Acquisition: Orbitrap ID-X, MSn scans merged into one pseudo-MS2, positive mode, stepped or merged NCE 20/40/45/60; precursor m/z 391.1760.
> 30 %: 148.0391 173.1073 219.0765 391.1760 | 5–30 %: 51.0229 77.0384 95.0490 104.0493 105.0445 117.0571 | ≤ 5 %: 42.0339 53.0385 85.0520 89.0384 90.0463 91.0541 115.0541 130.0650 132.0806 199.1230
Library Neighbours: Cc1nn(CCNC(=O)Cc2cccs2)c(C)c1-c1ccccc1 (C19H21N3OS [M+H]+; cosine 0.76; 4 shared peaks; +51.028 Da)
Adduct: [M+H]+
Neutral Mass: 390.1692
Formula: C22H22N4O3
Fragments: 219.0765 C11H11N2O3+; 173.1073 C11H13N2+; 148.0391 C8H6NO2+; 105.0445 C6H5N2+; 77.0384 C6H5+
Diagnostic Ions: 77.0384 = phenyl
Rdbe: 14
Smiles: Cc1nn(CCNC(=O)Cn2c(=O)oc3ccccc32)c(C)c1-c1ccccc1
